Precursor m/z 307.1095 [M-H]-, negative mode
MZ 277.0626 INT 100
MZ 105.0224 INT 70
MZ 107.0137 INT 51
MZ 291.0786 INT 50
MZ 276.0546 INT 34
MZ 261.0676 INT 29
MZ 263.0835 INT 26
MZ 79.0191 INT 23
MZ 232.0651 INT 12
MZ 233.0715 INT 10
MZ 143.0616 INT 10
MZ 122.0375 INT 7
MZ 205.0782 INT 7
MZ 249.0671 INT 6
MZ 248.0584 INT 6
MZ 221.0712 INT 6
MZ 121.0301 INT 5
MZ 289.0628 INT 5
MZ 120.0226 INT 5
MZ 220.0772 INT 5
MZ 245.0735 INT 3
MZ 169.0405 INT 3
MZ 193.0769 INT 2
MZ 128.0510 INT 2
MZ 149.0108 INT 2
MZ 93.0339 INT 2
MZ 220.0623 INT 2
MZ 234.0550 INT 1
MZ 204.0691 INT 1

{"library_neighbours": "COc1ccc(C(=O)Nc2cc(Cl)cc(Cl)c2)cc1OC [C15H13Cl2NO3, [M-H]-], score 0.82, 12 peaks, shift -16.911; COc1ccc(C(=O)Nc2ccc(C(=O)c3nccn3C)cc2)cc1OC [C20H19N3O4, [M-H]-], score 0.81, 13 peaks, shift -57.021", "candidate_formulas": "C13H19F3N2OS (-0.8 ppm), C18H16N2O3 (+2.2 ppm), C10H21ClN6OS (-5.9 ppm), C13H22FO5P (-6.9 ppm), C11H13FN8O2 (+7.2 ppm); 44 CHNOPSFCl formulas within 10 ppm", "formula": "C18H16N2O3", "precursor_ion": "C18H15N2O3-", "fragments": "291.0786 C17H11N2O3-, 277.0626 C16H9N2O3-, 276.0546 C16H8N2O3-", "groups": "amide, methoxy, benzene ring, pyridine", "smiles": "COc1ccc(C(=O)Nc2cnc3ccccc3c2)cc1OC", "instrument": "Bruker timsTOF Pro 2", "collision_energy": "40 eV", "ccs": "178.4"}
